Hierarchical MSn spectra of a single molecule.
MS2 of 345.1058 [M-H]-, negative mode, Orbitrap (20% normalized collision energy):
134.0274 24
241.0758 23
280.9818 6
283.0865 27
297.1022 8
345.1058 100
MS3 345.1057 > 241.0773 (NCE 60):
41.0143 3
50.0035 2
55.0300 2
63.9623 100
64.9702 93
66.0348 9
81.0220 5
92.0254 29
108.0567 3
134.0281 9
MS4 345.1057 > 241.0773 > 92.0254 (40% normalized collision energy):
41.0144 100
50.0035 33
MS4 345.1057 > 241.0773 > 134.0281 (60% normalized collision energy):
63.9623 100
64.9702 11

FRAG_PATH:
C13H21N4O3S2- -(C4H8OS)-> C9H13N4O2S- -(C5H11NO2S)-> C4H2N3-
C13H21N4O3S2- -(C4H8OS)-> C9H13N4O2S- -(C5H5N3)-> C4H8NO2S-
Formula	C13H22N4O3S2
Smiles	CSCC(C)(O)CNc1ccc(S(=O)(=O)NCC2CC2)nn1
